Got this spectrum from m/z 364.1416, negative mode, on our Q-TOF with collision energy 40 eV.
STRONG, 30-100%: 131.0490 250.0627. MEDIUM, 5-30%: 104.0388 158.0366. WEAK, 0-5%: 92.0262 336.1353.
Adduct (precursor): [M-H]-
Give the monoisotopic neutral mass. 365.1488
Precursor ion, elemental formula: C19H18N5O3-
For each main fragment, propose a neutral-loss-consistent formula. 131.0490 C9H7O-
Propose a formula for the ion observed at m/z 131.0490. C9H7O-
Which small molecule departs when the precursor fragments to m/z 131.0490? C10H11N5O2
Which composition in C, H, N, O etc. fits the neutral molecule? C19H19N5O3
Hydrogen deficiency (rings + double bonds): 13
What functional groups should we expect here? amide; benzene ring
SMILES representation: O=C(Nc1ccc(-n2cnnn2)cc1)c1ccc(OCC2CCCO2)cc1
Compound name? 4-[(oxolan-2-yl)methoxy]-N-[4-(1H-1,2,3,4-tetrazol-1-yl)phenyl]benzamide
